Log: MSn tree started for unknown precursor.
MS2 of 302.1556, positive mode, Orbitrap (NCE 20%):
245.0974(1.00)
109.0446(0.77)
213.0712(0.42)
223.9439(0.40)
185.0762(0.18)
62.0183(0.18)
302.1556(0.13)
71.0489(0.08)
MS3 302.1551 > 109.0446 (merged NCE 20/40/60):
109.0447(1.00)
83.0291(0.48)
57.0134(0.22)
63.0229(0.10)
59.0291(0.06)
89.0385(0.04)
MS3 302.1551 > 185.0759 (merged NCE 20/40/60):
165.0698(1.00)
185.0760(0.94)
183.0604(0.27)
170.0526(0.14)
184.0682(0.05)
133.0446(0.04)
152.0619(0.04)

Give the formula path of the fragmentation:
C18H21FNO2+ -(C11H15NO2)-> C7H6F+
C18H21FNO2+ -(C5H11NO2)-> C13H10F+
What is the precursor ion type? [M+H]+. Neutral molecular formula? C18H20FNO2. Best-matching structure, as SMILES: COc1cccc(CNC2CC2)c1OCc1ccccc1F.
